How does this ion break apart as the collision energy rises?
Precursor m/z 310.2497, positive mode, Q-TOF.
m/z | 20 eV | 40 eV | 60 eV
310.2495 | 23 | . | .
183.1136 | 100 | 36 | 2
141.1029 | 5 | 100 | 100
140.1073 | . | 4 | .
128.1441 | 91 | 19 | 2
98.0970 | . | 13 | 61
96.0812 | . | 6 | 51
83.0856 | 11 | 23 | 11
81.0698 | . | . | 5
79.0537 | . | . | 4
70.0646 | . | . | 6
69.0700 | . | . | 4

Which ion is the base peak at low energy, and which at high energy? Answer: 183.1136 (C9H15N2O2+) and 141.1029 (C7H13N2O+), respectively.
ADDUCT	[M+H]+
FRAGMENTS	183.1136 C9H15N2O2+; 141.1029 C7H13N2O+; 128.1441 C8H18N+; 98.0970 C6H12N+; 96.0812 C6H10N+; 83.0856 C6H11+
FORMULA	C17H31N3O2
SMILES	CCN(C(=O)NCC1CCCN(C(C)=O)C1)C1CC(C)(C)C1
